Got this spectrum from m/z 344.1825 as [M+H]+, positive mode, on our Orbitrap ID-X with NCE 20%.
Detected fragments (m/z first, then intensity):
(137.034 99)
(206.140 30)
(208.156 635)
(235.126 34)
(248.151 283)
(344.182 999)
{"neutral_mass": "343.1757", "formula": "C16H21N7O2", "fragments": "248.151 C12H18N5O+, 208.156 C10H18N5+, 137.034 C6H5N2O2+", "groups": "amide, piperazine, pyrimidine", "smiles": "c1cc(N(C)C)nnc1N1CCN(C(=O)COc2ncccn2)CC1"}
